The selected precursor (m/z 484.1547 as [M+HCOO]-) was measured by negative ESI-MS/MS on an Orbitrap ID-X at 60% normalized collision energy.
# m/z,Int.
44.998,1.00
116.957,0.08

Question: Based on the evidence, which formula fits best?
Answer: C23H25N3O4S
Question: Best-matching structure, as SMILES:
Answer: COc1ccc(CCNC(=O)c2cc(-c3ccccc3)n(C3CCS(=O)(=O)C3)n2)cc1
